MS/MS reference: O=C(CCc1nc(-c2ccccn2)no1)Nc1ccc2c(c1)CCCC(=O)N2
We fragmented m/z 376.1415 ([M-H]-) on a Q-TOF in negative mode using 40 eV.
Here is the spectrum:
MZ	Int. [%]	assignment
256.1082	2.9	C14H14N3O2-
230.0939	5.1	C12H12N3O2-
229.0981	4.1	C13H13N2O2-
226.0981	2.4	C13H12N3O-
201.0671	27.7	C11H9N2O2-
175.0880	100.0	C10H11N2O-
159.0570	13.4	C9H7N2O-
159.0441	2.4
119.0613	3.7	C7H7N2-
118.0415	8.7	C6H4N3-
96.0091	2.4
Collision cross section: 206.4
